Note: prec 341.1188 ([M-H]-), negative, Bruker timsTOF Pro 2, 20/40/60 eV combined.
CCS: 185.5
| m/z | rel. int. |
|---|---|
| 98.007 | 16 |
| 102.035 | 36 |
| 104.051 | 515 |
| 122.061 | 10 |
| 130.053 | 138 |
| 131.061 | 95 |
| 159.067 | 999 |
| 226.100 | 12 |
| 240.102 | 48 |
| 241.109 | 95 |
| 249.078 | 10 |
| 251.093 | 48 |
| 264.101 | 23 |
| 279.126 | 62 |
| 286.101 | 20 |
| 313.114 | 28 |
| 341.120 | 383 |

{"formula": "C16H18N6OS", "smiles": "Cc1cnc(C(C)(C)NC(=O)Cc2ccc(-n3cnnn3)cc2)s1", "name": "N-[2-(5-methyl-1,3-thiazol-2-yl)propan-2-yl]-2-[4-(1H-1,2,3,4-tetrazol-1-yl)phenyl]acetamide"}
